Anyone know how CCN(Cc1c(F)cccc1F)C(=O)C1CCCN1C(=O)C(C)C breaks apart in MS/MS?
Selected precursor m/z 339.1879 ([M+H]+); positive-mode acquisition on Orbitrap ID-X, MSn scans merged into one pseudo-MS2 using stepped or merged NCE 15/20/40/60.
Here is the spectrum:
41.0386(6)
43.0543(9)
70.0650(100)
140.1069(52)
168.1020(70)
